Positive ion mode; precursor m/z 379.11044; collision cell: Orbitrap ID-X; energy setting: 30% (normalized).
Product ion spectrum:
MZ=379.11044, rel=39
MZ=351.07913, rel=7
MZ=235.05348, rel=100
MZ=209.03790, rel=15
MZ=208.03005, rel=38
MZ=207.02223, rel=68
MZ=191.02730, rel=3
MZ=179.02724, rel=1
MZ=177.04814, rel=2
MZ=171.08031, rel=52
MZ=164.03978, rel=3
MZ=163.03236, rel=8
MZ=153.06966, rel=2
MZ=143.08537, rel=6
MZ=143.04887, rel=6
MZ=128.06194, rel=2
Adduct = [M+H]+
Formula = C21H18N2O3S
Smiles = c1ccc2c(OCCSc3nc4ccccc4n3CC(=O)O)cccc2c1
